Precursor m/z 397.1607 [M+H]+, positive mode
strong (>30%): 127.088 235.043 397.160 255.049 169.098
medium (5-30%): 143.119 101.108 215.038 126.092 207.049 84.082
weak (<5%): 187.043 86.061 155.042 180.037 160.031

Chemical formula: C17H19F3N6O2
Interpreted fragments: 255.049 C10H6F3N4O+; 169.098 C8H13N2O2+; 143.119 C7H15N2O+; 127.088 C6H11N2O+; 126.092 C7H12NO+; 101.108 C5H13N2+; 86.061 C4H8NO+; 84.082 C5H10N+
Please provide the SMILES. CC(=O)N1CCN(C(=O)Nc2ccn(-c3ncccc3C(F)(F)F)n2)C(C)C1
Instrument: Bruker timsTOF Pro 2
Which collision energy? 20/40/60 eV combined
CCS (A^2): 190.9
